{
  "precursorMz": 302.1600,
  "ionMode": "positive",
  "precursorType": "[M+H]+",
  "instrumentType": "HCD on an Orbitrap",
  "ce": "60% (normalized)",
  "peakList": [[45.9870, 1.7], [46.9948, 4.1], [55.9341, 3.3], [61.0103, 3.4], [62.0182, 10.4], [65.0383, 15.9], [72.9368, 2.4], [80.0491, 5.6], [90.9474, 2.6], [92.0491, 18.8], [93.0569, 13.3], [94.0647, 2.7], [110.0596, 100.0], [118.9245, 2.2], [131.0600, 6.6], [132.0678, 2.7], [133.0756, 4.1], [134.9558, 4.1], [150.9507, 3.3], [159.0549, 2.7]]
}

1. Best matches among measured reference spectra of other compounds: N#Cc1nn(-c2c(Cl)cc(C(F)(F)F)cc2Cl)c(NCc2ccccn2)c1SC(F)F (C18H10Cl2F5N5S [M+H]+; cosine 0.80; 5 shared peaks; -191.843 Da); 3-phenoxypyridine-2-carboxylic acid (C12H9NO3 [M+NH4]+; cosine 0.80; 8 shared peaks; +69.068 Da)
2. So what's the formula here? C15H19N5O2
3. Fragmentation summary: 110.0596 C6H8NO+, 92.0491 C6H6N+, 65.0383 C5H5+
4. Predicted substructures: amide; pyridine
5. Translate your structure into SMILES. CC1CCOCCN1C(=O)c1cn(Cc2ccccn2)nn1
